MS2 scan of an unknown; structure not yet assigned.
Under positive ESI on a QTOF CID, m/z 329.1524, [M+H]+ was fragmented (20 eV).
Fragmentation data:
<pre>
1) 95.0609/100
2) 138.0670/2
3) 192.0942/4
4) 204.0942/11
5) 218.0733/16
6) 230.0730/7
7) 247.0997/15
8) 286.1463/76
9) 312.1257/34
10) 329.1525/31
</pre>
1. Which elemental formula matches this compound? C16H17FN6O
2. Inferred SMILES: Cc1cc(NC(=O)NCc2ccnn2C)nn1-c1cccc(F)c1
3. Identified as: 3-[1-(3-fluorophenyl)-5-methyl-1H-pyrazol-3-yl]-1-[(1-methyl-1H-pyrazol-5-yl)methyl]urea
